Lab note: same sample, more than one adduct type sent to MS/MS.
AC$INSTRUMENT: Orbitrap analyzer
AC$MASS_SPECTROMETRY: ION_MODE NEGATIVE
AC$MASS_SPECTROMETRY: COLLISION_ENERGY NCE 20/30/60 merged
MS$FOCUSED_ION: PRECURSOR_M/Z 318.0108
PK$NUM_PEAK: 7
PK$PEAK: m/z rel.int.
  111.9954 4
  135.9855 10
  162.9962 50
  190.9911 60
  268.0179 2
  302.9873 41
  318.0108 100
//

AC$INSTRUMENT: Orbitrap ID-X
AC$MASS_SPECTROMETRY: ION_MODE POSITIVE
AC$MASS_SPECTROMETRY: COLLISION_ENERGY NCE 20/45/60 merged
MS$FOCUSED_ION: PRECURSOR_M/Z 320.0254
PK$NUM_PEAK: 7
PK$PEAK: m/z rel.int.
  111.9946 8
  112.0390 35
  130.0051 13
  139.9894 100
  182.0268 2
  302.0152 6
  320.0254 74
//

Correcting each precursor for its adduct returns 319.0181 from 318.0108 as [M-H]-; 319.0181 from 320.0254 as [M+H]+.
What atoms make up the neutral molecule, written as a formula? C14H10ClN3O2S. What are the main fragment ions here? from the [M+H]+ precursor, 302.0152 C14H9ClN3OS+; 139.9894 C6H3ClNO+; 111.9946 C5H3ClN+. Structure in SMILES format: COc1ccc2nc(NC(=O)c3cccnc3Cl)sc2c1. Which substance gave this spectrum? 2-chloro-N-(6-methoxy-1,3-benzothiazol-2-yl)nicotinamide.
